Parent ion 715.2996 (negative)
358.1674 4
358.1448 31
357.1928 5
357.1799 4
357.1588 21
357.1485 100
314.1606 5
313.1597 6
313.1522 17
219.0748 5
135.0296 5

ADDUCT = [2M-H]-
FORMULA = C19H22N2O5
SMILES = COc1cc2cc(C(=O)N3CCC4(C(=O)O)CCCC34)[nH]c2cc1OC
INSTRUMENT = Bruker timsTOF Pro 2
COLLISION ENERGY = 40 eV
CCS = 261.2
